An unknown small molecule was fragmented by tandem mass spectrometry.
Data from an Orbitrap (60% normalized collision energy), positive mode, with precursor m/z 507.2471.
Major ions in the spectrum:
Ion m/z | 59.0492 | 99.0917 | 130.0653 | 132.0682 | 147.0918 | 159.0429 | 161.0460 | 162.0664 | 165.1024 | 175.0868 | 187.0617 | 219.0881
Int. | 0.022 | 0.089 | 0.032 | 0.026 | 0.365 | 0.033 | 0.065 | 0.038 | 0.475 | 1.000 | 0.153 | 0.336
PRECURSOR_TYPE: [M+H]+. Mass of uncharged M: 506.2390. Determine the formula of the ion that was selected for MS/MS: C25H31N8O4+. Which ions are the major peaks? 219.0881 C10H11N4O2+; 175.0868 C10H11N2O+; 147.0918 C9H11N2+. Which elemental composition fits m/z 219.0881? C10H11N4O2+. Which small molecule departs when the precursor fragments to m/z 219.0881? C15H20N4O2. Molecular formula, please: C25H30N8O4. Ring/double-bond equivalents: 15. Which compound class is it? Organoheterocyclic compounds > Diazanaphthalenes > Naphthyridines. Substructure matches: lactam, aldehyde, methoxy, tertiary amine, aniline nitrogen, nitrile, urea. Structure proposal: COCCNc1cc(NC(=O)N2CCCc3cc(CN4CCN(C)CC4=O)c(C=O)nc32)ncc1C#N. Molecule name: Roblitinib.
